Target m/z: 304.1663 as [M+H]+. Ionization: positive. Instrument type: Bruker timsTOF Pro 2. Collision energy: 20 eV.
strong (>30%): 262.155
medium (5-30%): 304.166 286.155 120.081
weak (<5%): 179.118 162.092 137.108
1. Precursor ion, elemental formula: C16H22N3O3+
2. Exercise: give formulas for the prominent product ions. 286.155 C16H20N3O2+; 262.155 C14H20N3O2+; 179.118 C10H15N2O+; 120.081 C8H10N+
3. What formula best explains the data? C16H21N3O3
4. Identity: N-[2-(4-acetamidophenyl)ethyl]-2-(5-oxopyrrolidin-2-yl)acetamide
5. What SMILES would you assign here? CC(=O)Nc1ccc(CCNC(=O)CC2CCC(=O)N2)cc1
